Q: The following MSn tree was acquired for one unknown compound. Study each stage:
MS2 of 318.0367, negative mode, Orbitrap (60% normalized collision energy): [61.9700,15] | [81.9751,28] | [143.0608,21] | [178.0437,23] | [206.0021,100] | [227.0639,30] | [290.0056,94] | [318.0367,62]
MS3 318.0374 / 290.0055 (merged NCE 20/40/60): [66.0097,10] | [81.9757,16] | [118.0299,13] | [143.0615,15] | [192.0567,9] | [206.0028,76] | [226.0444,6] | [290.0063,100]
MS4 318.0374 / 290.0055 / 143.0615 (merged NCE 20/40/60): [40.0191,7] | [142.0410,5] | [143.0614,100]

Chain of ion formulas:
C14H12N3O2S2-, minus C2H4 gives C12H8N3O2S2-
1. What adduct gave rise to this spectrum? [M-H]-
2. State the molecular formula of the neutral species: C14H13N3O2S2
3. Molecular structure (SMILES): O=S1(=O)N=C(Nc2nc3c(s2)CCCC3)c2ccccc21
